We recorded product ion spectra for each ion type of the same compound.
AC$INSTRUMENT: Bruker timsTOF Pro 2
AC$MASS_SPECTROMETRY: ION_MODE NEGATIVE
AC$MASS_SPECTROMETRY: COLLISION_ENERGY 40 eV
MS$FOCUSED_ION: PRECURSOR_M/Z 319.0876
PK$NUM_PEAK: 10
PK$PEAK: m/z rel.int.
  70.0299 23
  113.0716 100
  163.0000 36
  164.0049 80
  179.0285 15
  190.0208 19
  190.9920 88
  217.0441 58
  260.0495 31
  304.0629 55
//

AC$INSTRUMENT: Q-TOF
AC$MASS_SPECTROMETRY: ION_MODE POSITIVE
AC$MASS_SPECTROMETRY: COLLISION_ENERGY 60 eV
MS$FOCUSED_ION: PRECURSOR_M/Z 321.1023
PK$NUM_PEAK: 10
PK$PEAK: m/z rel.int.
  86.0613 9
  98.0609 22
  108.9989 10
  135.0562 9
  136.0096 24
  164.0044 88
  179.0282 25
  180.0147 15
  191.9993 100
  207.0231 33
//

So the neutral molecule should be 320.0949 from 319.0876 as [M-H]-, 320.0950 from 321.1023 as [M+H]+.
Formula: C14H16N4O3S
Fragments: from the [M+H]+ precursor, 207.0231 C9H7N2O2S+; 191.9993 C8H4N2O2S+; 179.0282 C8H7N2OS+; 164.0044 C7H4N2OS+; 136.0096 C6H4N2S+
Smiles: c1(OC)ccc2nc(NC(=O)N3CCC(C(N)=O)C3)sc2c1
Name: N1-(6-methoxy-1,3-benzothiazol-2-yl)pyrrolidine-1,3-dicarboxamide
